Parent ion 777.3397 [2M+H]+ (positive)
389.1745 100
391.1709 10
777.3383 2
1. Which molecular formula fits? C20H25ClN4O2
2. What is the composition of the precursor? C40H51Cl2N8O4+
3. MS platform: Bruker timsTOF Pro 2
4. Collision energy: 20 eV
5. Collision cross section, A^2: 273.3
